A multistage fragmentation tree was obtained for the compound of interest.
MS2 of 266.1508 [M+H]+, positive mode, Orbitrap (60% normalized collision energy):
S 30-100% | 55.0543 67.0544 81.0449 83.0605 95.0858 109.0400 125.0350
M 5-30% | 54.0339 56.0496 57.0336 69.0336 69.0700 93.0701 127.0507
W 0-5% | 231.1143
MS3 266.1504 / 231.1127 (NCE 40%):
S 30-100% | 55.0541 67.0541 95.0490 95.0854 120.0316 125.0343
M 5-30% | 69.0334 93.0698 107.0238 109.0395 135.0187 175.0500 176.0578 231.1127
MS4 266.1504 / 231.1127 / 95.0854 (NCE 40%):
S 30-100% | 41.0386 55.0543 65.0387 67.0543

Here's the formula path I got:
C13H20N3O3+, minus H5NO gives C13H15N2O2+, minus C6H4N2O2 gives C7H11+
Deduce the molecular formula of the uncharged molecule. C13H19N3O3
Canonical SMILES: CCC1CC(C(=O)Nc2c[nH]c(C(N)=O)c2)CCO1
Compound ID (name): 4-(2-ethyloxane-4-amido)-1H-pyrrole-2-carboxamide
